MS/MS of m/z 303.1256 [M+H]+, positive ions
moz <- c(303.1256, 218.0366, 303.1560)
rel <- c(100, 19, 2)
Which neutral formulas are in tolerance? C17H19ClN2O (-0.9 ppm), C15H15FN4O2 (+1.4 ppm), C15H23FOS2 (+2.9 ppm), C14H20ClFN2O2 (-4.7 ppm); 18 CHNOPSFCl formulas within 5 ppm. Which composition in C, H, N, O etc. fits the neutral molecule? C17H19ClN2O. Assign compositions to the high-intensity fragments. 218.0366 C12H9ClNO+. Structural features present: tertiary amine, benzene ring, pyridine, piperidine, aryl chloride. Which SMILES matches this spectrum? Clc1ccccc1Oc1ncccc1CN1CCCCC1. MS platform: Orbitrap ID-X. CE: 20% (normalized).
